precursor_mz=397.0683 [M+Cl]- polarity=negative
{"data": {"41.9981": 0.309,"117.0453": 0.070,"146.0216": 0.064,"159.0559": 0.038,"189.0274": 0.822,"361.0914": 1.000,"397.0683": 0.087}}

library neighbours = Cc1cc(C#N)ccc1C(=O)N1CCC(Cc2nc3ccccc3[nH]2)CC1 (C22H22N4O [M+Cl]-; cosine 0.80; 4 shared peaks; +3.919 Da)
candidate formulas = C15H10N10O2 (+0.2 ppm), C17H13F3N4O2 (-0.4 ppm), C14H17ClF6N2 (+1.3 ppm), C22H18O3S (+3.4 ppm), C14H29Cl2O2PS (-3.9 ppm); 62 CHNOPSFCl formulas within 5 ppm
formula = C17H13F3N4O2
fragments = 361.0914 C17H12F3N4O2-; 159.0559 C9H7N2O-; 146.0216 C6H3F3N-; 117.0453 C7H5N2-; 41.9981 CNO-
smiles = O=C(NCCc1nnc(-c2ccccc2)o1)c1ccnc(C(F)(F)F)c1
instrument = Orbitrap ID-X
collision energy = merged NCE 15/20/60
